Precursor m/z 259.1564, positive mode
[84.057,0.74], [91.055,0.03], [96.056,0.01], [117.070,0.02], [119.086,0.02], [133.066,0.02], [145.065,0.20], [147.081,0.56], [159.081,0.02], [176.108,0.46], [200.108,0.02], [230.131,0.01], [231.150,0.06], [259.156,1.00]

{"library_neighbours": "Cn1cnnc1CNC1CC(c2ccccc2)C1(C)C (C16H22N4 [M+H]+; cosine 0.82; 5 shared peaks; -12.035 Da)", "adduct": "[M+H]+", "formula": "C14H18N4O", "fragments": "176.108 C11H14NO+; 147.081 C10H11O+; 145.065 C10H9O+; 91.055 C7H7+; 84.057 C3H6N3+", "smiles": "Cn1nncc1CNCC1CCOc2ccccc21", "name": "[(3,4-dihydro-2H-1-benzopyran-4-yl)methyl][(1-methyl-1H-1,2,3-triazol-5-yl)methyl]amine", "instrument": "Bruker timsTOF Pro 2", "collision_energy": "20 eV"}
